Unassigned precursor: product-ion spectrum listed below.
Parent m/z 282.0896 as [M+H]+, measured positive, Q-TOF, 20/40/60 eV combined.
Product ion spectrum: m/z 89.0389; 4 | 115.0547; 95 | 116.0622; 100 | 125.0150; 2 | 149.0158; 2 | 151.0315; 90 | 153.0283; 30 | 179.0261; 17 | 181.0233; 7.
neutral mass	281.0819
precursor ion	C14H17ClNO3+
fragments	179.0261 C10H8ClO+; 151.0315 C9H8Cl+; 116.0622 C9H8+; 115.0547 C9H7+; 89.0389 C7H5+
diagnostic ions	125.0150 = chlorobenzyl
formula	C14H16ClNO3
rdbe	7
groups	carboxylic acid, amide, benzene ring, aryl chloride
smiles	CCN(CC(=O)O)C(=O)C1(c2cccc(Cl)c2)CC1
